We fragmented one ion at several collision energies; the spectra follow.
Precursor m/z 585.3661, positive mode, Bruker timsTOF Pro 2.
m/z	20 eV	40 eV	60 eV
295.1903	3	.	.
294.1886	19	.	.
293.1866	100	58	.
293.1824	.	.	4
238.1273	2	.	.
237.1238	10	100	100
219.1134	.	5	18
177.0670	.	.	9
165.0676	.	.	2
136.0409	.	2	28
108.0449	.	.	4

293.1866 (C16H25N2O3+) rules the low-energy spectrum, and 237.1238 (C12H17N2O3+) rules the high-energy one.
Q: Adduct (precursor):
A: [2M+H]+
Q: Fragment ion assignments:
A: 293.1866 C16H25N2O3+; 237.1238 C12H17N2O3+; 219.1134 C12H15N2O2+; 136.0409 C7H6NO2+
Q: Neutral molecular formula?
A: C16H24N2O3
Q: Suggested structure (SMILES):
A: N1(C(=O)c2cc(C)nc(O)c2)CCC(OC(C)(C)C)CC1
